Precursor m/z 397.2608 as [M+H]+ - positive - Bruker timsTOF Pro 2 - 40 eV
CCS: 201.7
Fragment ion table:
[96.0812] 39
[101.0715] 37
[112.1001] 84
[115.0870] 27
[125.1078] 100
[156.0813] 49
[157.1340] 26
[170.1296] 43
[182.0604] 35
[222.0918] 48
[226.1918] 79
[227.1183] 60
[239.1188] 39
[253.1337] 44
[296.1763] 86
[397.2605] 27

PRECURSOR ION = C23H33N4O2+
FRAGMENTS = 296.1763 C18H22N3O+, 227.1183 C14H15N2O+, 226.1918 C12H24N3O+, 125.1078 C7H13N2+, 112.1001 C6H12N2+
FORMULA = C23H32N4O2
SMILES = CC(C)(C)NC(=O)CN1CCCN(CC(=O)Nc2cccc3ccccc23)CC1
